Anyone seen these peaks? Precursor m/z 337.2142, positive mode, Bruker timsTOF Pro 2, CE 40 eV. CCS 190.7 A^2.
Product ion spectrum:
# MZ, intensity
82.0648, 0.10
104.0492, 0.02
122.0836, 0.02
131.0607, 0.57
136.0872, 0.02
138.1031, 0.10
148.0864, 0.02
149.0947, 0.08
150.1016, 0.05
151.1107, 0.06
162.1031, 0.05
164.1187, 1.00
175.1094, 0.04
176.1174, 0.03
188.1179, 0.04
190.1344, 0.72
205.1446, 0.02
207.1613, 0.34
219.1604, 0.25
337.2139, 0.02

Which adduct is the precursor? [M+H]+. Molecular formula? C19H24N6. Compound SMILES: CC(C)c1cc(N2CCN(Cc3nc4ccccc4[nH]3)CC2)ncn1.
